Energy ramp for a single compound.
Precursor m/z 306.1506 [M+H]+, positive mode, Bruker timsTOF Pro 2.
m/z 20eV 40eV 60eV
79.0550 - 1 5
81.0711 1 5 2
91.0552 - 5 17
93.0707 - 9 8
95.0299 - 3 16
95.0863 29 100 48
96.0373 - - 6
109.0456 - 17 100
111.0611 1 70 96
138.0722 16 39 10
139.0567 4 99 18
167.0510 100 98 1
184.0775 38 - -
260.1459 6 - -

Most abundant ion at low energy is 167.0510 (C9H8FO2+); at high energy it is 109.0456 (C7H6F+).
{"fragments": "184.0775 C9H11FNO2+, 167.0510 C9H8FO2+, 139.0567 C8H8FO+, 138.0722 C8H9FN+, 111.0611 C7H8F+, 109.0456 C7H6F+, 95.0863 C7H11+, 95.0299 C6H4F+", "formula": "C17H20FNO3", "smiles": "O=C(O)C(NC(=O)CC1=CCCCC1)c1ccc(F)c(C)c1", "name": "2-[2-(cyclohex-1-en-1-yl)acetamido]-2-(4-fluoro-3-methylphenyl)acetic acid"}
